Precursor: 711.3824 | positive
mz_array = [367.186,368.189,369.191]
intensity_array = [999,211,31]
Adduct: [2M+Na]+
Formula: C17H24N6O2
Fragments: 367.186 C17H24N6NaO2+
Instrument: Bruker timsTOF Pro 2
Collision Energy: 20 eV
Ccs: 264.8
